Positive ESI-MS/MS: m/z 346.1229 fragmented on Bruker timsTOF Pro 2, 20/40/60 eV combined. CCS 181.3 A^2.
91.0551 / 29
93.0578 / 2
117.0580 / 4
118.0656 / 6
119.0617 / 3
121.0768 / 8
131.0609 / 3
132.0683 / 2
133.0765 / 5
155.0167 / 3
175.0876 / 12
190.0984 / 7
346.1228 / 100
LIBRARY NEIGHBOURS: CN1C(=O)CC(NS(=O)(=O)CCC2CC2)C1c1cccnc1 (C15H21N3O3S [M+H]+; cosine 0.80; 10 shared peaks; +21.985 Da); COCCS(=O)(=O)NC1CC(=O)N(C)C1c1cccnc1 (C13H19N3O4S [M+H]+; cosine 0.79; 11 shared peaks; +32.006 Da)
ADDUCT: [M+H]+
NEUTRAL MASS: 345.1147
FORMULA: C17H19N3O3S
FRAGMENTS: 190.0984 C10H12N3O+; 175.0876 C10H11N2O+; 133.0765 C8H9N2+; 131.0609 C8H7N2+; 121.0768 C7H9N2+; 118.0656 C8H8N+; 117.0580 C8H7N+; 91.0551 C7H7+
SMILES: c1ccc(C)c(S(=O)(=O)NC2CC(=O)N(C)C2c2cccnc2)c1
NAME: 2-methyl-N-[(2S,3R)-1-methyl-5-oxo-2-(pyridin-3-yl)pyrrolidin-3-yl]benzene-1-sulfonamide
